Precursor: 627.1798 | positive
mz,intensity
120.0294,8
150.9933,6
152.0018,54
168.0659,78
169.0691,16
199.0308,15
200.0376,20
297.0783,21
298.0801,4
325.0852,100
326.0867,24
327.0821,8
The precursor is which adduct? [2M+Na]+. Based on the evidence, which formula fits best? C13H14N6OS. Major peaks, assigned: 325.0852 C13H14N6NaOS+, 150.9933 C4H4N2NaOS+. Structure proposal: Cc1cc(C)cc(-n2nnnc2SCc2nnc(C)o2)c1. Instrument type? Bruker timsTOF Pro 2. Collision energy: 40 eV. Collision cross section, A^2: 245.1.
